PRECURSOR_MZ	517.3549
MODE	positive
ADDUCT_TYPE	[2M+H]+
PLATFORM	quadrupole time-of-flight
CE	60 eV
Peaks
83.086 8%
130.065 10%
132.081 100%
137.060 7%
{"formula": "C16H22N2O", "fragments": "132.081 C9H10N+; 130.065 C9H8N+; 83.086 C6H11+", "smiles": "CC(CC1CC1)NC(=O)C1Cc2ccccc2CN1", "name": "N-(1-cyclopropylpropan-2-yl)-1,2,3,4-tetrahydroisoquinoline-3-carboxamide"}
